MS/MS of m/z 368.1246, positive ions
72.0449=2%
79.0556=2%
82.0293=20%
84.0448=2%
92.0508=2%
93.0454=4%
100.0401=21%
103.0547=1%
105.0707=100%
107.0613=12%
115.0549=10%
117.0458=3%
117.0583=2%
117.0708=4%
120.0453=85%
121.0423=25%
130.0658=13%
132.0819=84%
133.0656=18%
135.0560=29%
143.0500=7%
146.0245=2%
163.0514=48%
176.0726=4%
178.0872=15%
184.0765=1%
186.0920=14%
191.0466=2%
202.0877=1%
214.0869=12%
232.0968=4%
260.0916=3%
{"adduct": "[M+H]+", "neutral_mass": "367.1168", "candidate_formulas": "C14H20F3N3O3S (-1.2 ppm), C19H17N3O5 (+1.4 ppm), C11H21F4N3O4S (-4.3 ppm), C15H19FN5O3P (-9.9 ppm), C15H21N5O2S2 (+10.0 ppm); 107 CHNOPSFCl formulas within 10 ppm", "formula": "C19H17N3O5", "fragments": "163.0514 C8H7N2O2+, 132.0819 C9H10N+, 105.0707 C8H9+", "rdbe": "13", "smiles": "O=C(O)C1Cc2ccccc2CN1C(=O)CCc1nc(-c2ccco2)no1", "instrument": "Bruker timsTOF Pro 2", "collision_energy": "40 eV", "ccs": "185.5"}
